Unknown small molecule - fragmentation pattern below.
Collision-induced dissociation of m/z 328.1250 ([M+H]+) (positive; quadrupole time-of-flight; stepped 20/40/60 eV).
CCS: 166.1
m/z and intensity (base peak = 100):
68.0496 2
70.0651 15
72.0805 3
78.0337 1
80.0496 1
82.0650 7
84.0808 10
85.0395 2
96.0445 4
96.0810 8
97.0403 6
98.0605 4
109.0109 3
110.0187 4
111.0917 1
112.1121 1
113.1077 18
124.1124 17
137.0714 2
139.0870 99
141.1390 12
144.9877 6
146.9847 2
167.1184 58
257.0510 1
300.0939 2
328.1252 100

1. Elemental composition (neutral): C15H22ClN3OS
2. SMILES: O=C(NCCc1ccc(Cl)s1)N1CCC(N2CCCC2)C1
